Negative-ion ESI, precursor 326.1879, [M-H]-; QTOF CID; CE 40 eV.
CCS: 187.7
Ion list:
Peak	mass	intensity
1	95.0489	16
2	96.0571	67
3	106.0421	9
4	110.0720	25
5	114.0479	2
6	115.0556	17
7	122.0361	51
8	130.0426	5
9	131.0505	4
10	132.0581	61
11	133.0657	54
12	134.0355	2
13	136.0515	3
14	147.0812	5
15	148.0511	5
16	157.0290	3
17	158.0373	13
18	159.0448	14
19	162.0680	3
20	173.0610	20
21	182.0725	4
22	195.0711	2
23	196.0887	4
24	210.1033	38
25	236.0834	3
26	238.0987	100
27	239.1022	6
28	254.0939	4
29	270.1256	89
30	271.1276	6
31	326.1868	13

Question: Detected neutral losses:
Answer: C4H8 (butene) to 270.1256
Question: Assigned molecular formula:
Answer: C19H25N3O2
Question: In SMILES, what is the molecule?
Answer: COc1ccccc1C1CC1C(=O)Nc1cc(C)nn1C(C)(C)C
